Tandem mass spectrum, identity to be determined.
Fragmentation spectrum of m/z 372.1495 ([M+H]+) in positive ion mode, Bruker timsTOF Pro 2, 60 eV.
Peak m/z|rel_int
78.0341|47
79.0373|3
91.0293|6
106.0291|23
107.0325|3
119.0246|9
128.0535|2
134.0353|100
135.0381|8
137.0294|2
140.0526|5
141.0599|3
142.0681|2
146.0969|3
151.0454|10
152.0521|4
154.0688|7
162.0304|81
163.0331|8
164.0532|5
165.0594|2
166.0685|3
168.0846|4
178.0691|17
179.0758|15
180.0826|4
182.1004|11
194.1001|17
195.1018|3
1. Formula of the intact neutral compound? C18H21N5O2S
2. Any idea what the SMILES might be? CC(C)c1csc(C2CCCN(C(=O)c3ccc4n[nH]c(=O)n4c3)C2)n1
3. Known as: 6-{3-[4-(propan-2-yl)-1,3-thiazol-2-yl]piperidine-1-carbonyl}-2H,3H-[1,2,4]triazolo[4,3-a]pyridin-3-one
